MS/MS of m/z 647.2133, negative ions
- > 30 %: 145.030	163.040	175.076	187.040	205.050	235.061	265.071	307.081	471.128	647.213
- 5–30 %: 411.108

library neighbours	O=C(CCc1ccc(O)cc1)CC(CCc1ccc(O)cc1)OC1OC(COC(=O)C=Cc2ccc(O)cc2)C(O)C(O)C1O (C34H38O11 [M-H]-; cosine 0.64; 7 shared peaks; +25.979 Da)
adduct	[M-H]-
candidate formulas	C35H36O12 (-0.2 ppm), C30H33N8O7P (-0.6 ppm), C29H37F4N2O8P (-2.8 ppm); 500 CHNOPSFCl formulas within 5 ppm
formula	C35H36O12
precursor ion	C35H35O12-
diagnostic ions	163.040 = coumarate
class	Hydroxycinnamic acids and derivatives
smiles	CC1CC(OC2OC(COC(=O)C=Cc3ccc(O)cc3)C(OC(=O)C=Cc3ccc(O)cc3)C(O)C2O)Cc2cc(O)cc(O)c21
name	feroxin B
instrument	Orbitrap ID-X
collision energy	NCE 20%
